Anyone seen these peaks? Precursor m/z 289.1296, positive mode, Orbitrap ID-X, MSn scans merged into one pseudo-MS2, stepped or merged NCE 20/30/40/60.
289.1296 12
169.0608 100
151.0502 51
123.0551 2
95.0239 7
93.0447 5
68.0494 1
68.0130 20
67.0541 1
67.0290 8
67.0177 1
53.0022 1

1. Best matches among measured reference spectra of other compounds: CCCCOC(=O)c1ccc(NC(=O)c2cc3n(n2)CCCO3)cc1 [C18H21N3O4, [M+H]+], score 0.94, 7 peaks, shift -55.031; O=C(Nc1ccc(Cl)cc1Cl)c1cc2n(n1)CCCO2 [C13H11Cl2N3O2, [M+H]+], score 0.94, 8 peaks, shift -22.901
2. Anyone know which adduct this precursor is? [M+H]+
3. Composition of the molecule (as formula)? C14H16N4O3
4. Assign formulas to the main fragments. 151.0502 C7H7N2O2+, 95.0239 C4H3N2O+, 67.0290 C3H3N2+
5. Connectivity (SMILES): COc1ncccc1N(C)C(=O)c1cc2n(n1)CCCO2
